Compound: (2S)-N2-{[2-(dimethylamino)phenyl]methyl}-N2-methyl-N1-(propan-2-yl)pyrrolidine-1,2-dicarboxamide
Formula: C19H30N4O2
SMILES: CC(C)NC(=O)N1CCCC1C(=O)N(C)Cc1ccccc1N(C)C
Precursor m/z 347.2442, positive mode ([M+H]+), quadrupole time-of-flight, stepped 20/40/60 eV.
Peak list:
134.098 1.00 C9H12N+
118.066 0.13 C8H8N+
91.055 0.08 C7H7+
119.074 0.08 C8H9N+
262.192 0.06 C15H24N3O+
347.245 0.06 C19H31N4O2+
70.066 0.05 C4H8N+
183.114 0.03 C9H15N2O2+
165.140 0.02 C10H17N2+
155.119 0.02 C8H15N2O+
CCS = 182.8
